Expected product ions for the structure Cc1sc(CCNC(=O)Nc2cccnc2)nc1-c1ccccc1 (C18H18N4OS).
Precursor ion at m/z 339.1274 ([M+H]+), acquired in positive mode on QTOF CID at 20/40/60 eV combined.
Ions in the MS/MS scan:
Strong (> 30 %): 121.0401 [C6H5N2O+], 219.0956 [C12H15N2S+], 190.0689 [C11H12NS+]
Medium (5–30 %): 202.0684 [C12H12NS+], 134.0187, 149.0422, 115.0543, 116.0616, 221.0939
Weak (≤ 5 %): 245.0743 [C13H13N2OS+], 105.0702, 192.0652
Ion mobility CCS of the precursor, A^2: 181.8
